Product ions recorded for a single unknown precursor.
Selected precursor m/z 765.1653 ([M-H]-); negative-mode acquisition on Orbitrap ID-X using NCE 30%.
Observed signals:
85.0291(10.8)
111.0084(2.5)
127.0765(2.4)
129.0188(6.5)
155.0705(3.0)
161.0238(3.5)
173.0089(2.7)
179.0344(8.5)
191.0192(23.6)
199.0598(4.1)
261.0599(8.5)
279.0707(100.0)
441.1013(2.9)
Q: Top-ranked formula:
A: C37H34O18
Q: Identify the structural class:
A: Hexacarboxylic acids and derivatives
Q: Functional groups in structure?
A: carboxylic acid, ester, phenol, benzene ring
Q: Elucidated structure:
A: CC(C)C(=O)OC(C(=O)O)C(OC(=O)C=Cc1ccc(O)c(O)c1)C(OC(=O)C=Cc1ccc(O)c(O)c1)C(OC(=O)C=Cc1ccc(O)c(O)c1)C(=O)O
